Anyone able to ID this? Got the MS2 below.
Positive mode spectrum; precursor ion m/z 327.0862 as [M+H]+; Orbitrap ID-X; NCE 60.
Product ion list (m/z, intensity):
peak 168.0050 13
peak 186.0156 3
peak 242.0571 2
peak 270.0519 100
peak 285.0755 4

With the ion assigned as [M+H]+, the free molecule has mass 327.0862 - 1.0073 = 326.0789.
45 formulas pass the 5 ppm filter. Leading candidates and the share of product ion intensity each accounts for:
C7H18F3N4O3PS 0.0 ppm, 100%
C16H16F2O3S +0.3 ppm, 100%
C18H14O6 -0.4 ppm, 100%
Equal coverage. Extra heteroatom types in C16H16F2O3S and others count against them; C18H14O6 stands (-0.4 ppm, RDBE 12).
Fragment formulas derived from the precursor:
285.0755 C16H13O5+, loss of ketene (C2H2O)
270.0519 C15H10O5+, loss of C3H5O
The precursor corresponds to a C18H14O6 species with structure COc1c(OC(C)=O)cc(O)c2c(=O)cc(-c3ccccc3)oc12.
